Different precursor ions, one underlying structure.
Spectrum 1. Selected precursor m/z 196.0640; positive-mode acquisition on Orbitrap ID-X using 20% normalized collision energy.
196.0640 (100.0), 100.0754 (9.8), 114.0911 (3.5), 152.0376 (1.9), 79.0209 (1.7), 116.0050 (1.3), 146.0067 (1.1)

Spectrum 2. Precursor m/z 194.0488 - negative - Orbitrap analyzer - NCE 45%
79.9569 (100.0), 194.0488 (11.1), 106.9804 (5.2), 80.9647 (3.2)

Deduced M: 195.0567 from 196.0640 as [M+H]+; 195.0561 from 194.0488 as [M-H]-.
Q: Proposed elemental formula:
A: C6H13NO4S
Q: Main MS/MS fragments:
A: from the [M+H]+ precursor, 114.0911 C6H12NO+, 100.0754 C5H10NO+
Q: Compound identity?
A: MES
Q: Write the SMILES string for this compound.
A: N1(CCS(=O)(=O)O)CCOCC1
